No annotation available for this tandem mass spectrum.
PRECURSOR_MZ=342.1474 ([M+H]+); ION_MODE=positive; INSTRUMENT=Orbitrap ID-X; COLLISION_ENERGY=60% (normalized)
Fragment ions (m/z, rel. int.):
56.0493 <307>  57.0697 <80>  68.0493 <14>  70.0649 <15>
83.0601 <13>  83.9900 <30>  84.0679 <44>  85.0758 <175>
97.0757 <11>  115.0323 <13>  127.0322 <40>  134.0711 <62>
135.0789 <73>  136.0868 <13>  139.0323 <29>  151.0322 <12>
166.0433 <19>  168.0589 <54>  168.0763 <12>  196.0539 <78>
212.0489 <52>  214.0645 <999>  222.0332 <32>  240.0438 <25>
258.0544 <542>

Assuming [M+H]+, what neutral mass results? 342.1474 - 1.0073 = 341.1401 Da.
With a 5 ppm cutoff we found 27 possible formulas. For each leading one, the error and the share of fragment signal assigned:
C15H23N3O4S -2.4 ppm, 100%
C13H17F2N7O2 -3.1 ppm, 89%
C23H19NO2 -4.3 ppm, 74%
C14H21FN5O2P -4.6 ppm, 90%
Under C15H23N3O4S, m/z 196.0539 reads as C8H10N3OS+; under C14H21FN5O2P it has no valid formula.
best_formula=C15H23N3O4S ppm_error=-2.4 rdbe=6
MS2 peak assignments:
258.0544 C9H12N3O4S+, loss of C6H12
214.0645 C8H12N3O2S+, loss of C7H12O2
196.0539 C8H10N3OS+, loss of C7H14O3
168.0589 C7H10N3S+, loss of C8H14O4
85.0758 C4H9N2+, loss of C11H15NO4S
57.0697 C4H9+, loss of C11H15N3O4S; butyl cation
56.0493 C3H6N+, loss of C12H18N2O4S
Fragment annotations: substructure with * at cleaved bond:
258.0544 *OC(=O)c1csc(N2CCN(C(=O)O*)CC2)n1
168.0589 *c1csc(N2CCN(*)CC2)n1
85.0758 *N1CCN(*)CC1
57.0697 *C(C)(C)C
Hence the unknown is CCOC(=O)c1csc(N2CCN(C(=O)OC(C)(C)C)CC2)n1, corresponding to C15H23N3O4S.
